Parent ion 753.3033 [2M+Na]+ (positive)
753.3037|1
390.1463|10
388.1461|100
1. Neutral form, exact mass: 365.1562
2. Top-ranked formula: C21H23N3OS
3. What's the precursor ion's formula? C42H46N6NaO2S2+
4. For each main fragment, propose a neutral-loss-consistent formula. 388.1461 C21H23N3NaOS+
5. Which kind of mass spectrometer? Bruker timsTOF Pro 2
6. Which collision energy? 20 eV
7. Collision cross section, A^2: 266.6
